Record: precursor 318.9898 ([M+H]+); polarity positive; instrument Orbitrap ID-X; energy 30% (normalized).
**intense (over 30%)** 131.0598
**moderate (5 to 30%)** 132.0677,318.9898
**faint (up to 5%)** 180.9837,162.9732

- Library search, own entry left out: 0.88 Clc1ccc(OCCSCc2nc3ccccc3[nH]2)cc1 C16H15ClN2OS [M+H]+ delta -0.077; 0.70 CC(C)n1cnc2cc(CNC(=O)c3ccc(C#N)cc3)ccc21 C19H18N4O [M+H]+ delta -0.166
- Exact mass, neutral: 317.9826
- Formula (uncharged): C14H11BrN2S
- Major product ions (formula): 132.0677 C8H8N2+, 131.0598 C8H7N2+
- Putative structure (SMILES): Brc1ccc(SCc2cn3ccccc3n2)cc1
